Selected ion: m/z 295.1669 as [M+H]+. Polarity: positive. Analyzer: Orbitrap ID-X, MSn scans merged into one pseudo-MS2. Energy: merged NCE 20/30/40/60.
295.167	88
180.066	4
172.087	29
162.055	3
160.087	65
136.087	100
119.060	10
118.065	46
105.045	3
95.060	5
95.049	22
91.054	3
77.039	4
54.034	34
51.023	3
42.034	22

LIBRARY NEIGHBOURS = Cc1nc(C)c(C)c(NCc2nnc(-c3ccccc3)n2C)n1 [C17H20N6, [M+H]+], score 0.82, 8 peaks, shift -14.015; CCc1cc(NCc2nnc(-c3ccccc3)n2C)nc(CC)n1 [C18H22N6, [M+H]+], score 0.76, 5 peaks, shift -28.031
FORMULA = C16H18N6
PRECURSOR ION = C16H19N6+
FRAGMENTS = 172.087 C10H10N3+, 160.087 C9H10N3+, 136.087 C7H10N3+, 119.060 C7H7N2+, 105.045 C6H5N2+, 95.060 C5H7N2+, 77.039 C6H5+
DIAGNOSTIC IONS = 77.039 = phenyl
RDBE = 11
SMILES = Cc1cc(NCc2nnc(-c3ccccc3)n2C)nc(C)n1
